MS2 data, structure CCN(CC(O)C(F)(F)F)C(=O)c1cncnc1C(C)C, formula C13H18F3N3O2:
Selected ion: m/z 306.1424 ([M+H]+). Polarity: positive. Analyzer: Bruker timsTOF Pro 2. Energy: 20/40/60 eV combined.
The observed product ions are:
     peak_mz       height          ion
      77.039            4
      79.055            3
      80.050            2
      81.057            3
      94.066           12
      96.081            7
     107.059            4      C6H7N2+
     112.037            3     C3H5F3N+
     121.076            7      C7H9N2+
     122.060            4
     123.092            4     C7H11N2+
     124.076            5
     140.069            5     C5H9F3N+
     149.071           33     C8H9N2O+
     151.087           12    C8H11N2O+
     156.064            5    C5H9F3NO+
     158.079            8   C5H11F3NO+
     168.063            3    C6H9F3NO+
     278.148            2 C12H19F3N3O+
     306.143          100 C13H19F3N3O2+
CCS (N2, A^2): 166.7
